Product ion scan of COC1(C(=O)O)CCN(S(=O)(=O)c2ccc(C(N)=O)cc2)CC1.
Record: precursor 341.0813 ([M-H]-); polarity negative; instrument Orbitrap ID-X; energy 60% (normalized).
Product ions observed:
strong [above 30% of base peak]: 120.0449; 136.0397; 64.9697; 63.9619; 184.0065
medium [5-30%]: 41.9980; 135.0558; 92.0500
